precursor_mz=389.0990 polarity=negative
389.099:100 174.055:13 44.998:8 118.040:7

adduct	[M+Cl]-
formula	C16H17F3N4O2
smiles	O=C(NCc1nccn1CC(F)(F)F)NC1c2ccccc2CC1O
instrument	Orbitrap ID-X
collision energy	stepped or merged NCE 15/20/60
